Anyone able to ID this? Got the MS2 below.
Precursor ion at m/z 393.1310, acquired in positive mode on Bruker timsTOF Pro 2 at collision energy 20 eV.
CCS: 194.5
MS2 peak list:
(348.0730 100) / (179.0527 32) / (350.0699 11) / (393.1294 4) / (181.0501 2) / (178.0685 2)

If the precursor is [M+H]+, then M = 393.1310 - 1.0073 = 392.1237 Da.
Mass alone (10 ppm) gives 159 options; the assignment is C19H24N2O3S2, error +2.3 ppm, RDBE 9.
Taking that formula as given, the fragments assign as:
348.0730 C17H18NO3S2+, loss of dimethylamine or ethylamine (C2H7N)
179.0527 C10H11OS+, loss of C9H14N2O2S
Assigned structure CN(C)S(=O)(=O)c1ccccc1CNC(=O)c1cc2c(s1)CCCCC2; molecular formula C19H24N2O3S2.
